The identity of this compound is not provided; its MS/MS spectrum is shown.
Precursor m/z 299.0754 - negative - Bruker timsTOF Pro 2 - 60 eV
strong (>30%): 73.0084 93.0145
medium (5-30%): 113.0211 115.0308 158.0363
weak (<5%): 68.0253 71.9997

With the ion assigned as [M-H]-, the free molecule has mass 299.0754 + 1.0073 = 300.0827.
Accurate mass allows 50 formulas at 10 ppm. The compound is C15H10F2N4O (+1.4 ppm, 12 rings plus double bonds).
Product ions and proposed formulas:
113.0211 C6H3F2-, loss of C9H6N4O
93.0145 C6H2F-, loss of C9H7FN4O
73.0084 C6H-, loss of C9H8F2N4O
71.9997 C6-, loss of C9H9F2N4O
The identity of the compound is c1c(F)cc(C(=O)Nc2cccc(-n3cnnc3)c2)cc1F, formula C15H10F2N4O.
